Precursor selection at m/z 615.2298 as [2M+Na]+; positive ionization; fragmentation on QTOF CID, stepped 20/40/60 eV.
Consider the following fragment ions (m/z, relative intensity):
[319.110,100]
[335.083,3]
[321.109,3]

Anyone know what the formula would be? C14H20N2O3S. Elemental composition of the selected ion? C28H40N4NaO6S2+.
